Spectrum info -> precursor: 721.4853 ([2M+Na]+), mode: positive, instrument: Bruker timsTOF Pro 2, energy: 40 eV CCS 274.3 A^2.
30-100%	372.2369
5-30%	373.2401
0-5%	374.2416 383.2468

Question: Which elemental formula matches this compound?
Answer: C18H31N5O2
Question: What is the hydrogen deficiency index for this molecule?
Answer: 6
